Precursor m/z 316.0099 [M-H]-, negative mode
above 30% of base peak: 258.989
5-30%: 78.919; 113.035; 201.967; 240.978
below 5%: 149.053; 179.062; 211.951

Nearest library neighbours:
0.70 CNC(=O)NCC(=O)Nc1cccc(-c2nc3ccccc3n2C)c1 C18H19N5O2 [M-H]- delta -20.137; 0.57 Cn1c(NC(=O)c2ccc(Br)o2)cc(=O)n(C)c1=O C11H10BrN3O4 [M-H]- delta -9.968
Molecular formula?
C11H13BrFN3O2
What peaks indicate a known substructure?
78.919 = bromide
Assigned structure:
CNC(=O)NCC(=O)Nc1cc(Br)c(F)cc1C
MS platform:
Bruker timsTOF Pro 2
CE:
stepped 20/40/60 eV
CCS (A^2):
245.8
